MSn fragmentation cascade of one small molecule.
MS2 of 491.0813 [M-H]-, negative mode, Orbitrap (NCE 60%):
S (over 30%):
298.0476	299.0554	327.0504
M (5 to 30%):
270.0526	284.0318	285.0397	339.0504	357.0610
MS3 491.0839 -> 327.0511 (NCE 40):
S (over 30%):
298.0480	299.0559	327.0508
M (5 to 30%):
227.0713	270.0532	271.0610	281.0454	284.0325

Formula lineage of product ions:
C22H19O13- -(C5H8O6)-> C17H11O7-
Formula:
C22H20O13
Chemical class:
Benzenoids / Anthracenes
Molecule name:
Carminic acid
SMILES:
Cc1c(C(=O)O)c(O)cc2c1C(=O)c1c(O)c(C3OC(CO)C(O)C(O)C3O)c(O)c(O)c1C2=O
